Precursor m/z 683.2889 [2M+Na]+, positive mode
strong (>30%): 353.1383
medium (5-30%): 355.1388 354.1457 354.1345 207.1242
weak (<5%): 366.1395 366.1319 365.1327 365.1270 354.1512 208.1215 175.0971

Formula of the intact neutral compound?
C17H19FN4O2
Peak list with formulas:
353.1383 C17H19FN4NaO2+; 207.1242 C10H15N4O+
Predicted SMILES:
NC(=O)C(CNC(=O)c1cc(C2CC2)[nH]n1)Cc1ccc(F)cc1
Annotated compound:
3-[(5-cyclopropyl-1H-pyrazol-3-yl)formamido]-2-[(4-fluorophenyl)methyl]propanamide
Instrument:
Bruker timsTOF Pro 2
Energy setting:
60 eV
CCS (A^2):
271.8
